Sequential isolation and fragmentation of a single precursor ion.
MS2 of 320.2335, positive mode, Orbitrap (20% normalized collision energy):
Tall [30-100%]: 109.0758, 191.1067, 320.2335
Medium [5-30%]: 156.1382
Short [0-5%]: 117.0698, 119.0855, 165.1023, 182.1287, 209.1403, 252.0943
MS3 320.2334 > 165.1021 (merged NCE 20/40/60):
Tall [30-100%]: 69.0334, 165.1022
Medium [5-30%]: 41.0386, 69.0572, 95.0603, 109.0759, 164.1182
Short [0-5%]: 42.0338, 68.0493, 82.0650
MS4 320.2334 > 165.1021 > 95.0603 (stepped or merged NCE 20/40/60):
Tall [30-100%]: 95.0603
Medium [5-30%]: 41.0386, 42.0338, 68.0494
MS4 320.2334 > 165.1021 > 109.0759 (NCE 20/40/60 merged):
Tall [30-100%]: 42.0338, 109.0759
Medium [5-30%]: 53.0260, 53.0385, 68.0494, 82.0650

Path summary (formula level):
C18H30N3O2+ -(C9H17NO)-> C9H13N2O+ -(C4H6O)-> C5H7N2+
C18H30N3O2+ -(C9H17NO)-> C9H13N2O+ -(C3H4O)-> C6H9N2+
{"adduct": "[M+H]+", "formula": "C18H29N3O2", "smiles": "Cc1n[nH]c(C)c1CC(C)C(=O)NC1CCCC12CCOCC2"}
